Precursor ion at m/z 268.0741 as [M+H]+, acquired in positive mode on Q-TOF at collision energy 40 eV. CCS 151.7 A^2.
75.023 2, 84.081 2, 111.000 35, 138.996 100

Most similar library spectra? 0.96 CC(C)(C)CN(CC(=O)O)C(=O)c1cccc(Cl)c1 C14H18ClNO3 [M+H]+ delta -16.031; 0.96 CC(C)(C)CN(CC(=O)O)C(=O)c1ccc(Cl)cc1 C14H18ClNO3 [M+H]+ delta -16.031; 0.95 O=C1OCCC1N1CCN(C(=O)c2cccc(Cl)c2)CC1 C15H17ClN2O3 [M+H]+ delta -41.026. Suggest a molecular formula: C13H14ClNO3. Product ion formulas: 138.996 C7H4ClO+, 111.000 C6H4Cl+. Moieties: carboxylic acid, amide, benzene ring, aryl chloride. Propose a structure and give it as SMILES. C1CCC(NC(=O)c2ccccc2Cl)(C(=O)O)C1.
